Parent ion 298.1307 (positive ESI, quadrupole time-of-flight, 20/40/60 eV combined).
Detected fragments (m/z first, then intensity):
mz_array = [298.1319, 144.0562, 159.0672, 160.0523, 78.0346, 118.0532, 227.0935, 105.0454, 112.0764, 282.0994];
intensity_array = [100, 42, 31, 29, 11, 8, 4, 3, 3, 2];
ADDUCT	[M+H]+
FORMULA	C15H15N5O2
SMILES	CC1(c2nc(-c3cnc4ccccn34)no2)CCC(=O)NC1
